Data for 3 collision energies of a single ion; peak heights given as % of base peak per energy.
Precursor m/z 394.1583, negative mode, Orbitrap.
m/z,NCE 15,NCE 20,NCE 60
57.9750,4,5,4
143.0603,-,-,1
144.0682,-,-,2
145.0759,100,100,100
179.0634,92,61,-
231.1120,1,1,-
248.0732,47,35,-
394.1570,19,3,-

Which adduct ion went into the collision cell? [M-H]-
Which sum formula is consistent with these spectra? C22H25N3O2S
Write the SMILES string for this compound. Cc1cc(C)c(NC(=O)CC2SC(Nc3ccc(C)c(C)c3)=NC2=O)c(C)c1
